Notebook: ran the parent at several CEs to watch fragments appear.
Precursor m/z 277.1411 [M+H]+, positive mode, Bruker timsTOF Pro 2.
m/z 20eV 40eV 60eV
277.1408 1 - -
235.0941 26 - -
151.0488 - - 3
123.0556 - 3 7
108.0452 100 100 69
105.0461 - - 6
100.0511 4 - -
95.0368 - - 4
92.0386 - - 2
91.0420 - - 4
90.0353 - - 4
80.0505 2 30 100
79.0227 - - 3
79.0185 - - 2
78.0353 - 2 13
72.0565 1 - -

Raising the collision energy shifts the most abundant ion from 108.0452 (C6H6NO+) to 80.0505 (C5H6N+).
{"formula": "C12H16N6O2", "smiles": "c1cc(OC(C)C)ncc1CNC(=O)Cn1cnnn1", "name": "N-{[6-(propan-2-yloxy)pyridin-3-yl]methyl}-2-(1H-1,2,3,4-tetrazol-1-yl)acetamide"}
